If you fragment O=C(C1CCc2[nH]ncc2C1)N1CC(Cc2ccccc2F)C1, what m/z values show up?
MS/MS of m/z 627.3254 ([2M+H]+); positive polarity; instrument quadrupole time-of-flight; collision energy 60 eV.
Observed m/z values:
94.066 72
109.045 220 C7H6F+
121.076 572 C7H9N2+
129.070 55 C10H9+
149.077 277 C10H10F+
166.102 999 C10H13FN+
CCS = 256.3
